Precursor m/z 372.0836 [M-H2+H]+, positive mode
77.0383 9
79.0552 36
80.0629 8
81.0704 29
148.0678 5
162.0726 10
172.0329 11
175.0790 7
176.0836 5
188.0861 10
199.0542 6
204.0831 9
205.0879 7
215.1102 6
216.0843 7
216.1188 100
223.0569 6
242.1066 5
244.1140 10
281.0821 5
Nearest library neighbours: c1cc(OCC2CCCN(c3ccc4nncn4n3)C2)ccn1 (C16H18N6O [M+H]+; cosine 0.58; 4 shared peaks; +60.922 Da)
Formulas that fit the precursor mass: C17H21ClFNO3S (+1.3 ppm), C10H20F4NO7P (+1.7 ppm), C12H25Cl2N5S2 (-2.3 ppm), C9H19F4N3O6S (-2.9 ppm); 122 CHNOPSFCl formulas within 10 ppm
What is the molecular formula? C17H21ClFNO3S
Write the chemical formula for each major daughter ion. 216.1188 C14H15FN+, 172.0329 C8H8ClFN+, 81.0704 C6H9+
What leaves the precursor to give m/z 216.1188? C3H5ClO3S
Putative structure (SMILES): C1C(CC(=O)N2CCCc3c(C)c(F)cc(Cl)c32)CCCS1(=O)=O
MS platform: Bruker timsTOF Pro 2
Collision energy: 60 eV
CCS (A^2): 179.9
